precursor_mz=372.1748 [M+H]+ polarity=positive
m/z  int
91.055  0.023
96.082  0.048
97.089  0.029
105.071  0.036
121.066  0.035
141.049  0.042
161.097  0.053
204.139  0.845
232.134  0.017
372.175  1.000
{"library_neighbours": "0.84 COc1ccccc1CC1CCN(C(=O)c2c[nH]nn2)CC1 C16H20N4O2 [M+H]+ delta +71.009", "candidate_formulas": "C14H24F3N3O5 (+1.9 ppm), C20H25N3O2S (+2.1 ppm), C25H22FNO (-2.7 ppm), C12H24ClF2N7O2 (+7.3 ppm), C17H21N7O3 (-8.3 ppm); 70 CHNOPSFCl formulas within 10 ppm", "formula": "C20H25N3O2S", "precursor_ion": "C20H26N3O2S+", "smiles": "Cc1ccc(OC2CCN(CC(=O)Nc3nc4c(s3)CCC4)CC2)cc1", "instrument": "Bruker timsTOF Pro 2", "collision_energy": "20/40/60 eV combined", "ccs": "200.8"}
